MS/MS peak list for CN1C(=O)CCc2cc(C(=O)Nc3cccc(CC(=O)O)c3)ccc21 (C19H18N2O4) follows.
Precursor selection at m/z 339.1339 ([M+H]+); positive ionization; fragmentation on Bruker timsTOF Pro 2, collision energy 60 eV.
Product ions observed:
188.0710 | 100 [C11H10NO2+]
160.0761 | 51 [C10H10NO+]
132.0811 | 71 [C9H10N+]
132.0446 | 43 [C8H6NO+]
118.0646 | 38 [C8H8N+]
117.0576 | 73 [C8H7N+]
115.0545 | 23 [C9H7+]
91.0547 | 32 [C7H7+]
Ion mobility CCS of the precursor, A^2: 185.7
